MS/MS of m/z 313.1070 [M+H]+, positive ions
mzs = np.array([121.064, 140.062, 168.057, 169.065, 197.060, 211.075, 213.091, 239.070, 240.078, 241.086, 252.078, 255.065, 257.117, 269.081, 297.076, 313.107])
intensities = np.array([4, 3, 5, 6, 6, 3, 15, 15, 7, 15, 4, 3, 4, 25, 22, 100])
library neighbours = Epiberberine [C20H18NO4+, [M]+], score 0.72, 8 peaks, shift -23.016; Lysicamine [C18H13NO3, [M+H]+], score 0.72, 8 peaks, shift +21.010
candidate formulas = C18H16O5 (-0.2 ppm), C14H12F4N4 (-0.3 ppm), C6H16F4N6O2S (+1.8 ppm); 29 CHNOPSFCl formulas within 5 ppm
formula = C18H16O5
rdbe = 11
class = Isoflavonoids
smiles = COc1ccc(-c2coc3cc(OC)c(OC)cc3c2=O)cc1
name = 4',6,7-Trimethoxyisoflavone
instrument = Orbitrap ID-X, MSn scans merged into one pseudo-MS2
collision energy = NCE 20/40/60 merged
